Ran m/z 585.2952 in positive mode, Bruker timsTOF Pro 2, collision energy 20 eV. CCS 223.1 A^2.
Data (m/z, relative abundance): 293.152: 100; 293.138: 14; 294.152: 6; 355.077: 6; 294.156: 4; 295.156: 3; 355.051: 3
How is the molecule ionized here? [2M+H]+. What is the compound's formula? C16H16N6. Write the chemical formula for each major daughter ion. 293.152 C16H17N6+. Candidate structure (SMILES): Cc1nnc2n1CCN(c1ccnc(-c3ccccc3)n1)C2.
